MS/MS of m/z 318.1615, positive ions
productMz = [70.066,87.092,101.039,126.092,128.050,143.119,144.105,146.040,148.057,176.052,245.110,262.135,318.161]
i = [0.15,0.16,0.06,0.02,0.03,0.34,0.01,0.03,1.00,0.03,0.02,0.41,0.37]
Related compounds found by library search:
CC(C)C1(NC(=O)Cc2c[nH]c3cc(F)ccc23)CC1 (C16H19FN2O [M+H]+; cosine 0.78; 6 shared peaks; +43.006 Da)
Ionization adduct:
[M+H]+
Formula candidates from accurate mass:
C17H20FN3O2 (+0.8 ppm), C12H21ClFN7 (+3.5 ppm), C9H21F2N5O5 (+9.9 ppm); 30 CHNOPSFCl formulas within 10 ppm
Molecular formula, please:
C17H20FN3O2
Which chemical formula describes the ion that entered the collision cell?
C17H21FN3O2+
Anything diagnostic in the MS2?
70.066 = pyrrolinium (proline/pyrrolidine immonium)
Detected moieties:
amide; benzene ring; indole; pyrrolidine; aryl fluoride
Assigned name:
2-(5-fluoro-1H-indol-3-yl)-N-(1-propanoylpyrrolidin-3-yl)acetamide
SMILES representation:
CCC(=O)N1CCC(NC(=O)Cc2c[nH]c3ccc(F)cc23)C1
MS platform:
Bruker timsTOF Pro 2
Collision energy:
20/40/60 eV combined
CCS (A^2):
169.6
